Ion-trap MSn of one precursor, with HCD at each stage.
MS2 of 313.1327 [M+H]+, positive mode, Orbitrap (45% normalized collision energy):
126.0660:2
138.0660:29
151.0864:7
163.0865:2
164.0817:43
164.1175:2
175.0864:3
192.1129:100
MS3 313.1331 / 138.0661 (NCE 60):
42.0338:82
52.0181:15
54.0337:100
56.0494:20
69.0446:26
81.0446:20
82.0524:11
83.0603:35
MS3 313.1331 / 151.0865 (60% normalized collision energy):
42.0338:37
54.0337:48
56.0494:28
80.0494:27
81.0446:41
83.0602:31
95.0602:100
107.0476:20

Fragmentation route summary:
C13H21N4O3S+, minus C7H13NO2S gives C6H8N3O+
C13H21N4O3S+, minus C5H10N2O2S gives C8H11N2O+
1. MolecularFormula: C13H20N4O3S
2. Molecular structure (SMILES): Cn1ccnc(N2CCCC(NS(=O)(=O)C3CC3)C2)c1=O
